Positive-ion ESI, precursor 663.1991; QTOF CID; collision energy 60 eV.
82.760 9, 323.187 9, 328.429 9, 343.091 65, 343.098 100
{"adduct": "[2M+Na]+", "formula": "C15H17ClN4O2"}
